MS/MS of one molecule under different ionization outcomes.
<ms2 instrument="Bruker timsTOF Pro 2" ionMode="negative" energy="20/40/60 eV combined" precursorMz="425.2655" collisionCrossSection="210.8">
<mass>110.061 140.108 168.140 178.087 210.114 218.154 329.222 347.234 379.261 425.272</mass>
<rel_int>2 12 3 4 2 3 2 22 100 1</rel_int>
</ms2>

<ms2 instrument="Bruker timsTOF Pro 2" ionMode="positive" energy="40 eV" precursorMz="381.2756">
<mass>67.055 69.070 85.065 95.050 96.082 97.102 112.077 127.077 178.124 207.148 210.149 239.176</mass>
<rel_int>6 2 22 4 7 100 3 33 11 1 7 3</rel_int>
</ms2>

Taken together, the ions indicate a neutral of 380.2673 from 425.2655 as [M+HCOO]-, 380.2683 from 381.2756 as [M+H]+.
{"formula": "C21H36N2O4", "fragments": "from the [M+H]+ precursor, 178.124 C11H16NO+; 127.077 C7H11O2+; 97.102 C7H13+; 96.082 C6H10N+; 85.065 C5H9O+", "smiles": "CCC1(C(=O)N2CCC(O)(CNC(=O)C3(CCOC)CC3)CC2)CCCC1"}
